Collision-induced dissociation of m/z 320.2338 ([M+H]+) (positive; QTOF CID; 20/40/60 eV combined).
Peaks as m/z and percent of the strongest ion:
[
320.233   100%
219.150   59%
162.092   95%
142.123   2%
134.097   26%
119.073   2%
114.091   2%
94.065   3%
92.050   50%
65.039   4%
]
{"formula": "C18H29N3O2", "smiles": "N(CCCN1CCC(O)CC1)C(=O)c1cccc(NC(C)C)c1"}
